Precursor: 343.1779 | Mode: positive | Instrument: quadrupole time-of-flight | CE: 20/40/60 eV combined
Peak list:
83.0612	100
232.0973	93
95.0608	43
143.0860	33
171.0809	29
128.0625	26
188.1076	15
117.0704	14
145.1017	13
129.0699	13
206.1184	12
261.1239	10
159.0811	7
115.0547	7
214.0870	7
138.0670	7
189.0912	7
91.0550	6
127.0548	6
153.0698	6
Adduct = [M+H]+
Neutral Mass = 342.1692
Precursor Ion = C18H23N4O3+
Fragments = 232.0973 C13H14NO3+; 171.0809 C12H11O+; 143.0860 C11H11+; 95.0608 C5H7N2+; 83.0612 C4H7N2+
Formula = C18H22N4O3
Rdbe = 10
Groups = carboxylic acid; urea; benzene ring; piperidine; pyrazole
Smiles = Cn1cc(CNC(=O)N2CCC(c3ccccc3C(=O)O)CC2)cn1
